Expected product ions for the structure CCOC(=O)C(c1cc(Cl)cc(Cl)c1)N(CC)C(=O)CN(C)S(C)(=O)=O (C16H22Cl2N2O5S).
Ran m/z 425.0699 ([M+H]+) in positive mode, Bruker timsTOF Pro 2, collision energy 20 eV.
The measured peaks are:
mz,intensity,formula
122.0278,87,C3H8NO2S+
158.9768,3,C7H5Cl2+
202.0201,3,C9H10Cl2N+
203.0037,4,
230.9981,8,C10H9Cl2O2+
276.0560,3,C12H16Cl2NO2+
288.0553,5,C13H16Cl2NO2+
323.0388,2,C12H17Cl2N2O2S+
351.0344,33,C13H17Cl2N2O3S+
379.0293,100,C14H17Cl2N2O4S+
425.0727,4,C16H23Cl2N2O5S+
